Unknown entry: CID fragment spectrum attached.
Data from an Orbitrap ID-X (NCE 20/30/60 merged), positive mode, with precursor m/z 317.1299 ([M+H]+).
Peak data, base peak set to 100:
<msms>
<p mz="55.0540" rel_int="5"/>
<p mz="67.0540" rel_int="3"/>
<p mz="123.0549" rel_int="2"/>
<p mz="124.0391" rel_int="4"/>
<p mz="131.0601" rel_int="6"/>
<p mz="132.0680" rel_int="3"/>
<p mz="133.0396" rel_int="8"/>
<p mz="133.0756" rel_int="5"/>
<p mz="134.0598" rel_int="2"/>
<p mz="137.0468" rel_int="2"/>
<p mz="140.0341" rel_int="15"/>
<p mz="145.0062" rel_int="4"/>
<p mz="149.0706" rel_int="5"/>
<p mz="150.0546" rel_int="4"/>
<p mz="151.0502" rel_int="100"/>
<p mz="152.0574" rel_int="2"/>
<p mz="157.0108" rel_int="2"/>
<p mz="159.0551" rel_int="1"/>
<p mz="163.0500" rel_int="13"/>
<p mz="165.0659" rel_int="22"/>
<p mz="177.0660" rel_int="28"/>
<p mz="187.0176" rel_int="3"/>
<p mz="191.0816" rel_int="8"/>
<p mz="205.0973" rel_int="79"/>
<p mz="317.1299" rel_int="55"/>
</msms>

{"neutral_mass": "316.1223", "fragments": "205.0973 C11H13N2O2+, 191.0816 C10H11N2O2+, 177.0660 C9H9N2O2+, 165.0659 C8H9N2O2+, 163.0500 C8H7N2O2+, 151.0502 C7H7N2O2+, 133.0396 C7H5N2O+, 131.0601 C8H7N2+", "formula": "C17H17FN2O3", "smiles": "c1cc(OC2CCN(c3ccc(C(=O)O)cn3)CC2)ccc1F"}
